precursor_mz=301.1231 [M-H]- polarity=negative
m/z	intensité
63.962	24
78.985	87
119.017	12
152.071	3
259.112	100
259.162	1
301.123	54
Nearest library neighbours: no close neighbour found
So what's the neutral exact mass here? 302.1300
Formulas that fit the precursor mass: C13H22N2O4S (+1.2 ppm), C10H23FN2O5S (-2.6 ppm), C10H20F2N2O6 (+4.7 ppm), C18H19FO3 (-4.8 ppm); 20 CHNOPSFCl formulas within 5 ppm
Formula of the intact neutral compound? C13H22N2O4S
Parent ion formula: C13H21N2O4S-
Losses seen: C2H2O (ketene) to 259.112
Which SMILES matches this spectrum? CC(=O)N1CCCCC1C(=O)NCC1(S(C)(=O)=O)CC1
Name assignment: 1-acetyl-N-[(1-methanesulfonylcyclopropyl)methyl]piperidine-2-carboxamide
Instrument: Orbitrap ID-X
Energy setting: merged NCE 20/30/60
